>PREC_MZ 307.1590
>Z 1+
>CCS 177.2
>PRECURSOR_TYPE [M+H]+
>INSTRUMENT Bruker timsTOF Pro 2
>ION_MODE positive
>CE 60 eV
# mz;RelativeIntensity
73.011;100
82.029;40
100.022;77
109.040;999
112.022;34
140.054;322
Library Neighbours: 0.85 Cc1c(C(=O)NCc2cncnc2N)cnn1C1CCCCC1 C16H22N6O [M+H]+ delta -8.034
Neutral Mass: 306.1514
Formula: C15H22N4OS
Groups: amide, pyrazole, thiazole
Smiles: N(C(=O)c1cnn(C(C)C)c1C)C(C)(C)c1ncc(C)s1
